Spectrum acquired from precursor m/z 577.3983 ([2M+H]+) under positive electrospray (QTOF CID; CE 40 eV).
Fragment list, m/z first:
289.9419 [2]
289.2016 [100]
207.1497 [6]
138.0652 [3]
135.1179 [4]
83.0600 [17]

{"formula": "C16H24N4O", "fragments": "289.2016 C16H25N4O+, 207.1497 C12H19N2O+, 138.0652 C6H8N3O+, 135.1179 C10H15+, 83.0600 C4H7N2+", "smiles": "C1C2CC3CC1CC(NC(=O)NCc1cnn(C)c1)(C3)C2"}
